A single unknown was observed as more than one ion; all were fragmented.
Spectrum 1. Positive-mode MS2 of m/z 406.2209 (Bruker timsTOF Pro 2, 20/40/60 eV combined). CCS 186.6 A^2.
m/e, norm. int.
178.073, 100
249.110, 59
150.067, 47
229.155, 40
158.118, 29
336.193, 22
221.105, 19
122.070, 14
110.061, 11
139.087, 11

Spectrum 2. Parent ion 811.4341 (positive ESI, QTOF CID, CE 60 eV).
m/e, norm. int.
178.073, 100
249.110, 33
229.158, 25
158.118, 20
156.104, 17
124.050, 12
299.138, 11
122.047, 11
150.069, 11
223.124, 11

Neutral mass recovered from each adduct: 405.2136 from 406.2209 as [M+H]+, 405.2134 from 811.4341 as [2M+H]+.
FORMULA	C18H27N7O4
FRAGMENTS	from the [M+H]+ precursor, 249.110 C10H13N6O2+; 229.155 C11H21N2O3+; 178.073 C7H8N5O+; 158.118 C8H16NO2+; 150.067 C7H8N3O+
SMILES	CCOC(=O)C1CCN(C(=O)CN(C)C(=O)C2=C(C)N(C)c3nnnn3C2)CC1
